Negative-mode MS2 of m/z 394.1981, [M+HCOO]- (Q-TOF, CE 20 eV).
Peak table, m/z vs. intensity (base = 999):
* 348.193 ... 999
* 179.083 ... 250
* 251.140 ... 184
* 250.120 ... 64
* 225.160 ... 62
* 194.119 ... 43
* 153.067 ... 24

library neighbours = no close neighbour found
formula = C18H27N3O4
fragments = 348.193 C18H26N3O4-, 251.140 C13H19N2O3-, 179.083 C9H11N2O2-
neutral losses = CH2O2 (formic acid from the adduct) to 348.193
smiles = c1cc(C)oc1N1CCN(C(=O)C(C)NC(=O)CC(C)(C)C)CC1=O
